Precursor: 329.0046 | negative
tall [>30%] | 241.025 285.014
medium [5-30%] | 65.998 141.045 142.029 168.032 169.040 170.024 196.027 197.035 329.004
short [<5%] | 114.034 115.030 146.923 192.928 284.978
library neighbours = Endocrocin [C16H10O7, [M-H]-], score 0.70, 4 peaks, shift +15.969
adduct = [M-H]-
candidate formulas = C14H6N2O8 (-1.6 ppm), C11H6N8OS2 (+3.9 ppm), C9H9F3N2O6S (-4.4 ppm); 58 CHNOPSFCl formulas within 5 ppm
formula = C14H6N2O8
fragments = 285.014 C13H5N2O6-, 241.025 C12H5N2O4-, 197.035 C11H5N2O2-
class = Organoheterocyclic compounds > Quinolines and derivatives > Pyrroloquinolines
smiles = O=C(O)c1cc(C(=O)O)c2c(n1)C(=O)C(=O)c1cc(C(=O)O)[nH]c1-2
name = pyrroloquinoline quinone
main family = Theonellidae
instrument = Orbitrap ID-X
collision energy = NCE 15/20/60 merged
